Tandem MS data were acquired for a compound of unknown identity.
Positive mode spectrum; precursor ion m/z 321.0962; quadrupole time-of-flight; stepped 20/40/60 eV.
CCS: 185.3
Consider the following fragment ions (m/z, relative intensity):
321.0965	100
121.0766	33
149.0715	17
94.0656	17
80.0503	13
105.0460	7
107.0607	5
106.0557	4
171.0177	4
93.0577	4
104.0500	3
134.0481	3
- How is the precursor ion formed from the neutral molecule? [M+H]+
- Composition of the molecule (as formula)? C15H11F3N4O
- 2D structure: c1c(-c2noc(C3CC3c3cnn(C)c3)n2)cc(F)c(F)c1F
- Identify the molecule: 5-[(1R,2R)-2-(1-methyl-1H-pyrazol-4-yl)cyclopropyl]-3-(3,4,5-trifluorophenyl)-1,2,4-oxadiazole
